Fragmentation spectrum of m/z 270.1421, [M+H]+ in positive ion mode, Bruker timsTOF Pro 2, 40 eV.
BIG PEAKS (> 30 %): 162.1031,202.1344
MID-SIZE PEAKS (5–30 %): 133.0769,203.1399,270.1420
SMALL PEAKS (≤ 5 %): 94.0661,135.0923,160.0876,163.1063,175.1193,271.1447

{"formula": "C13H17F2N3O", "groups": "aniline nitrogen; pyrrolidine; pyrimidine", "smiles": "Cc1cc(N2CCC(OC(F)F)C2)nc(C2CC2)n1"}
